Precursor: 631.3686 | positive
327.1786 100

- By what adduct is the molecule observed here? [2M+Na]+
- Top-ranked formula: C16H24N4O2
- MS2 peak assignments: 327.1786 C16H24N4NaO2+
- Instrument: Bruker timsTOF Pro 2
- Which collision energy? stepped 20/40/60 eV
- CCS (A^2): 255.0
